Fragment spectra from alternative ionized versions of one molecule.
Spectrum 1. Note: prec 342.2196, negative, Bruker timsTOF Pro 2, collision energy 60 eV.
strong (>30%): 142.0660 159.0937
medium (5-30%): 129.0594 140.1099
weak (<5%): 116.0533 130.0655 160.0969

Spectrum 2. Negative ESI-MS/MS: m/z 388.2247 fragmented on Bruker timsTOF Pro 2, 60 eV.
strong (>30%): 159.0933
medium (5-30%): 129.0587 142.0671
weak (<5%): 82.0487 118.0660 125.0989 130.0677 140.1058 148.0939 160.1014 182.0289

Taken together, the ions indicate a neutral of 343.2269 from 342.2196 as [M-H]-; 343.2265 from 388.2247 as [M+HCOO]-.
MolecularFormula: C20H29N3O2. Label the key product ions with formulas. from the [M+HCOO]- precursor, 159.0933 C10H11N2-, 142.0671 C10H8N-, 129.0587 C9H7N-, 118.0660 C8H8N-. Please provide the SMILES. CC(O)(CNC(=O)NCCc1c[nH]c2ccccc12)C1CCCCC1.
